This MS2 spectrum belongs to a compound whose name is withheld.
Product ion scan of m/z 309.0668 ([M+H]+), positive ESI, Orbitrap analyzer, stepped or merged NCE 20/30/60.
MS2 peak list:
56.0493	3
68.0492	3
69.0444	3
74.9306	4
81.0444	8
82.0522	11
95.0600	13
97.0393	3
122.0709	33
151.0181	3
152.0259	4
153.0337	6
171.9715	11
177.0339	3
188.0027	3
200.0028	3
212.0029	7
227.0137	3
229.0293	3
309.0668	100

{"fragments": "212.0029 C10H8Cl2N+; 171.9715 C7H4Cl2N+; 122.0709 C6H8N3+; 82.0522 C4H6N2+; 81.0444 C4H5N2+", "formula": "C14H14Cl2N4", "rdbe": "9", "smiles": "Clc1ccc(N2CCN(c3cnccn3)CC2)cc1Cl", "name": "2-[4-(3,4-dichlorophenyl)piperazin-1-yl]pyrazine"}
